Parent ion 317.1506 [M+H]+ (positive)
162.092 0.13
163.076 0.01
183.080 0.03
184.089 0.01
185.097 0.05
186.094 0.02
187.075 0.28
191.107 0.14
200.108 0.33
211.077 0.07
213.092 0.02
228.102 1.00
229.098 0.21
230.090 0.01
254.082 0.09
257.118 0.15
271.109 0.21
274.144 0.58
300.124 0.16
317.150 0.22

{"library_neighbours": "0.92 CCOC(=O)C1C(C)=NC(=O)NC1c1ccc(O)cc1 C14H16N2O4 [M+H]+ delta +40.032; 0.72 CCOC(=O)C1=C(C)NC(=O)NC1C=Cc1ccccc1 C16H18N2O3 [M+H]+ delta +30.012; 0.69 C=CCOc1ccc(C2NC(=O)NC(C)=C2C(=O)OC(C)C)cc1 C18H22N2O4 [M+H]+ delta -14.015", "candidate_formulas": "C12H23F3N2O2S (+0.3 ppm), C17H20N2O4 (+3.2 ppm), C12H26F2N2OS2 (-6.8 ppm), C10H17FN8O3 (+8.1 ppm); 46 CHNOPSFCl formulas within 10 ppm", "formula": "C17H20N2O4", "neutral_losses": "CHNO (isocyanic acid) to 274.144", "rdbe": "9", "smiles": "C=CCOc1ccc(C2NC(=O)NC(C)=C2C(=O)OCC)cc1", "instrument": "Bruker timsTOF Pro 2", "collision_energy": "20 eV", "ccs": "181.9"}
